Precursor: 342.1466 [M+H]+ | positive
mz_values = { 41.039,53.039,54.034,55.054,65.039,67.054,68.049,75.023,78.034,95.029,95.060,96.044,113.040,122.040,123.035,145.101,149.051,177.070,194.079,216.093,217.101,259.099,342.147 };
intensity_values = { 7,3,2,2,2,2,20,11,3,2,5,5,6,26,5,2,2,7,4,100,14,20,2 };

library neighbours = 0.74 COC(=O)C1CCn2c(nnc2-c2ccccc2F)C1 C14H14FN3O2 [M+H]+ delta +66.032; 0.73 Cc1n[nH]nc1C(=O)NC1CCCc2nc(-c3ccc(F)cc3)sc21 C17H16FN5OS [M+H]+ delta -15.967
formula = C16H16FN7O
groups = amide; benzene ring; aryl fluoride
smiles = Cn1nncc1C(=O)NC1CCc2nnc(-c3ccc(F)cc3)n2C1
instrument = Orbitrap ID-X, MSn scans merged into one pseudo-MS2
collision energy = NCE 20/30/40/60 merged
